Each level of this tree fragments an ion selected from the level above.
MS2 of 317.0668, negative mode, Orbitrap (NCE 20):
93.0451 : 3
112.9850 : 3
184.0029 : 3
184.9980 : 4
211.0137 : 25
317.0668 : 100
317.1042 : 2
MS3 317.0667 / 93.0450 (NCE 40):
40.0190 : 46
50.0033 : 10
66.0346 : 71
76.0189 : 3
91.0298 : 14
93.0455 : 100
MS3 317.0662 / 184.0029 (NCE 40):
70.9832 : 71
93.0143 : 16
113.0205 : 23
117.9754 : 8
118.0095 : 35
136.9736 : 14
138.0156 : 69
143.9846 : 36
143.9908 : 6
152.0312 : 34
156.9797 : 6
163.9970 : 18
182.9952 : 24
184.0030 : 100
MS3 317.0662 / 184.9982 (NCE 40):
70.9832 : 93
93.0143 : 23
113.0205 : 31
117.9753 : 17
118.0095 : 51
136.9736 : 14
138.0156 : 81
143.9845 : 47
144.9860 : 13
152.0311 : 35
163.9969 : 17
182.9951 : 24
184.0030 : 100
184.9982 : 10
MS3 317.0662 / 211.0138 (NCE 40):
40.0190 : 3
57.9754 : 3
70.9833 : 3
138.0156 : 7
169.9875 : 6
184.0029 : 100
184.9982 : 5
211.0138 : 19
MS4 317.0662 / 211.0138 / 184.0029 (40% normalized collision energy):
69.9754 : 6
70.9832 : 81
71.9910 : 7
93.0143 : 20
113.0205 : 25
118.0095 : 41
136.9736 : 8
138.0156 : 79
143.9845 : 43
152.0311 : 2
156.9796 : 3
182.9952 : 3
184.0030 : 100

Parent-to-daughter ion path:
C15H11F2N4S-, minus C10H6F2N2S gives C5H5N2-
C15H11F2N4S-, minus C7H7N3 gives C8H4F2NS-
C15H11F2N4S-, minus C8H8N2 gives C7H3F2N2S-
C15H11F2N4S-, minus C6H6N2 gives C9H5F2N2S-, minus CHN gives C8H4F2NS-
adduct: [M-H]-
formula: C15H12F2N4S
smiles: Fc1cc(F)c2nc(NC3CN(c4ccccn4)C3)sc2c1
